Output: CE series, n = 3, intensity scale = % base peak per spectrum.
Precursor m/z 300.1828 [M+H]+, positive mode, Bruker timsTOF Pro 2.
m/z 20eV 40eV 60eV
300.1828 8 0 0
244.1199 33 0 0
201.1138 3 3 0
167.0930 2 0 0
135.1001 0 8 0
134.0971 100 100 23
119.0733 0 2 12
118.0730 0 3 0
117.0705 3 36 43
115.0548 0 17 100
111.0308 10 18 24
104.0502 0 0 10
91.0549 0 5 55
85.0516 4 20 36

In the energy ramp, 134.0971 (C9H12N+) starts as the base peak and 115.0548 (C9H7+) ends as it.
Formula	C16H21N5O
Smiles	CC(C)(C)n1cnc(NC(=O)NC2(c3ccccc3)CC2)n1
